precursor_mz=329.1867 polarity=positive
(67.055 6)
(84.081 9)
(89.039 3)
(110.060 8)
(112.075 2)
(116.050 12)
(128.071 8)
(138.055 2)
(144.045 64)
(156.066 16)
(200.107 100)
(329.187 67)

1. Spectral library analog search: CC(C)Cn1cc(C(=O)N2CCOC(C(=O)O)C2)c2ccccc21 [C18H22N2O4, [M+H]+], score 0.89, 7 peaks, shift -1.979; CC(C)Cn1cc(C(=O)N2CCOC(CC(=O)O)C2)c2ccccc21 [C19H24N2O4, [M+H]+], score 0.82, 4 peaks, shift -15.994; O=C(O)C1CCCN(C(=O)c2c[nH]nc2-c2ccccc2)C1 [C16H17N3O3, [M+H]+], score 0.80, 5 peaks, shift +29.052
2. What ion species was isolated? [M+H]+
3. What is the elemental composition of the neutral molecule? C19H24N2O3
4. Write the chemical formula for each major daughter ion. 200.107 C13H14NO+; 156.066 C7H10NO3+; 144.045 C9H6NO+; 128.071 C6H10NO2+; 116.050 C8H6N+; 110.060 C6H8NO+; 84.081 C5H10N+; 67.055 C5H7+
5. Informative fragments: 84.081 = tetrahydropyridinium (piperidine type)
6. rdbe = 9
7. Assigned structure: CC(C)Cn1cc(C(=O)N2CCC(C(=O)O)CC2)c2ccccc21
8. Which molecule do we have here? 1-[1-(2-methylpropyl)-1H-indole-3-carbonyl]piperidine-4-carboxylic acid
9. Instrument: Bruker timsTOF Pro 2
10. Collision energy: 20/40/60 eV combined
11. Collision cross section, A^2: 183.2
